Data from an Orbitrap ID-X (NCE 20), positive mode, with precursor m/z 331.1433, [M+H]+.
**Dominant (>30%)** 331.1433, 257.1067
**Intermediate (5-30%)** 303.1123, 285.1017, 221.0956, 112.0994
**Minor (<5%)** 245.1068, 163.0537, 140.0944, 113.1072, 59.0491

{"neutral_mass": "330.1362", "candidate_formulas": "C13H22N4O4S (-0.5 ppm), C18H22ClF3 (-0.6 ppm), C15H23ClF4O (-4.0 ppm), C14H23N2O5P (+4.7 ppm); 30 CHNOPSFCl formulas within 5 ppm", "formula": "C13H22N4O4S", "fragments": "303.1123 C11H19N4O4S+, 285.1017 C11H17N4O3S+, 257.1067 C10H17N4O2S+, 221.0956 C8H17N2O3S+, 112.0994 C6H12N2+", "groups": "amide, sulfonamide, pyrazole", "smiles": "CCOCC(=O)N1CCCN(S(=O)(=O)c2cnn(C)c2)CC1"}
